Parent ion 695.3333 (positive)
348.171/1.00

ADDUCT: [2M+H]+
FORMULA: C21H21N3O2
INSTRUMENT: Bruker timsTOF Pro 2
COLLISION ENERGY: 20 eV
CCS: 249.8
